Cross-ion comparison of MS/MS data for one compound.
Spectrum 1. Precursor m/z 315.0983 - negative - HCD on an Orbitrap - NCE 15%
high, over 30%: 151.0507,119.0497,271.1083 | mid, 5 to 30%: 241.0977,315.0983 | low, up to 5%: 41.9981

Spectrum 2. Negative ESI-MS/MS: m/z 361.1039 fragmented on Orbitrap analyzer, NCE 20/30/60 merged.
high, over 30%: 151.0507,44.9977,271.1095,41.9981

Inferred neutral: 316.1056 from 315.0983 as [M-H]-; 316.1057 from 361.1039 as [M+HCOO]-
formula: C16H16N2O5
fragments: from the [M+HCOO]- precursor, 271.1095 C15H15N2O3-; 151.0507 C7H7N2O2-; 44.9977 CHO2-; 41.9981 CNO-
smiles: c1(OC)ccc(CNC(=O)c2ccc(OC)nc2)cc1C(=O)O
